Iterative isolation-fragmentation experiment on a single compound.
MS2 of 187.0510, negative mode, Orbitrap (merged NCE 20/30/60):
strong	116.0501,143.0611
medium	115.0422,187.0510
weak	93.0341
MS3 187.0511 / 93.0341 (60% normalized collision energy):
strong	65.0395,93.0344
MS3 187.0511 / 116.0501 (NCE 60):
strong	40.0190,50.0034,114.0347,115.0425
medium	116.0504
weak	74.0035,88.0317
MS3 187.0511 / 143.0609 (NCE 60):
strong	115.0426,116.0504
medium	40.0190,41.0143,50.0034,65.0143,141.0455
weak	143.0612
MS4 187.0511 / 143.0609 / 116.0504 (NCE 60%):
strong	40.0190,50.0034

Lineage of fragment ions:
C10H7N2O2-, minus C4H2N2O gives C6H5O-
C10H7N2O2-, minus CO2 gives C9H7N2-, minus CHN gives C8H6N-
Adduct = [M-H]-
Formula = C10H8N2O2
Smiles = O=C(O)c1ccccc1-c1cn[nH]c1
Name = 2-(1H-pyrazol-4-yl)benzoic acid
